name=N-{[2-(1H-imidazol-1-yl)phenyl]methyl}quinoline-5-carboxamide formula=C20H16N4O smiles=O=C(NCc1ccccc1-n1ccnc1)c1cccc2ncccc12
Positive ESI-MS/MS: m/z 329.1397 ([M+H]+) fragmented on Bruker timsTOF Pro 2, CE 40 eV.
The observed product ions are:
pico 103.055 intens. 7
pico 116.051 intens. 2 <C8H6N+>
pico 128.050 intens. 75 <C9H6N+>
pico 130.066 intens. 43 <C9H8N+>
pico 155.061 intens. 2 <C10H7N2+>
pico 156.045 intens. 100 <C10H6NO+>
pico 157.077 intens. 53 <C10H9N2+>
pico 158.061 intens. 4 <C10H8NO+>
pico 329.140 intens. 4 <C20H17N4O+>
